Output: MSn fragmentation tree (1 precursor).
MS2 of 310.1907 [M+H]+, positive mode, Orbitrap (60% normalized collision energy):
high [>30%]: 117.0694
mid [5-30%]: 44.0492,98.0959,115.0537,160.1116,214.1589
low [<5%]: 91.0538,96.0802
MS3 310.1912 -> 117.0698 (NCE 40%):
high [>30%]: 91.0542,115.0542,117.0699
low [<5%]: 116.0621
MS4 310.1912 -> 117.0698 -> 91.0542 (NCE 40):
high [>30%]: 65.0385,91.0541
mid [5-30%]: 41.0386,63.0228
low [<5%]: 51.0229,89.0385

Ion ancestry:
C19H24N3O+ -(C10H15N3O)-> C9H9+ -(C2H2)-> C7H7+
Predicted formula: C19H23N3O. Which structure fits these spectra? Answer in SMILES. c1cnc(OCC2CCCN(C3Cc4ccccc4C3)C2)nc1.
